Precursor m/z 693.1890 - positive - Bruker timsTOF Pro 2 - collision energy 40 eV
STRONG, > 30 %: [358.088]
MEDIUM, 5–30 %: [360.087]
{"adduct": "[2M+Na]+", "formula": "C17H18FNO3S", "precursor_ion": "C34H36F2N2NaO6S2+", "rdbe": "9"}
